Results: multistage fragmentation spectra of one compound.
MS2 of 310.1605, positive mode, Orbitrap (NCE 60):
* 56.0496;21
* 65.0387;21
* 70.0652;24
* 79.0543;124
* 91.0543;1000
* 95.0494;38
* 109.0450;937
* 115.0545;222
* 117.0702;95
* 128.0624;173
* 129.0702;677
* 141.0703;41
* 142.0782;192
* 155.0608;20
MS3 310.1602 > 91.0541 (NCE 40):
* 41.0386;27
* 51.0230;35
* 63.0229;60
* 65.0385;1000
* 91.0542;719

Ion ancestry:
C20H21FNO+ -(C13H14FNO)-> C7H7+
{"adduct": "[M+H]+", "formula": "C20H20FNO", "smiles": "O=C(Cc1ccc(F)cc1)N1CC2(CC(c3ccccc3)C2)C1"}
